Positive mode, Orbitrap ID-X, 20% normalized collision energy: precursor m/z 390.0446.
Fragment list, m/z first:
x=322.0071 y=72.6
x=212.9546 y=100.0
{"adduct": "[M+H]+", "formula": "C17H16BrN3O3", "groups": "amide, methoxy, benzene ring, furan, pyrazole, aryl bromide", "smiles": "COc1ccc(Br)c(C(=O)NCC(c2ccco2)n2cccn2)c1"}
